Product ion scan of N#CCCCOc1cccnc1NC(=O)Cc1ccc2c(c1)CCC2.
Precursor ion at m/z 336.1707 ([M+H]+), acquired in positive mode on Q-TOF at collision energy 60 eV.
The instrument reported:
above 30% of base peak: 91.056 [C7H7+],110.048 [C5H6N2O+],111.056 [C5H7N2O+],131.086 [C10H11+]. 5-30%: 82.054 [C4H6N2+],93.046 [C5H5N2+],94.030 [C5H4NO+],115.055 [C9H7+],116.063 [C9H8+],129.071 [C10H9+],178.098 [C9H12N3O+]. below 5%: 84.045 [C4H6NO+],103.055 [C8H7+],128.063 [C10H8+].
